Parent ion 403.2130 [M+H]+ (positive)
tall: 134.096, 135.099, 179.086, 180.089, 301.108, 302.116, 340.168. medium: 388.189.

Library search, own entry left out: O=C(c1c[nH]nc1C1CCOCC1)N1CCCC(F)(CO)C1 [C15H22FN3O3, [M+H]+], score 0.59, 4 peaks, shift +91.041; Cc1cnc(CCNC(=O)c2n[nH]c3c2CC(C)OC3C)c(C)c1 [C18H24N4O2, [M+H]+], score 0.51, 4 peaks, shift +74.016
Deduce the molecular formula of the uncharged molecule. C23H30O6
Identify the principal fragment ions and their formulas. 340.168 C21H24O4+; 302.116 C17H18O5+; 301.108 C17H17O5+
Which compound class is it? Tannins / Hydrolyzable tannins
Predicted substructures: phenol; methoxy; benzene ring
Identify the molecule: Schisanhenol
SMILES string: C1c2cc(OC)c(OC)c(O)c2-c2c(cc(OC)c(OC)c2OC)CC(C)C1C
Genus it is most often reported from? Schisandra
Which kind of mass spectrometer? Orbitrap ID-X
CE: NCE 30
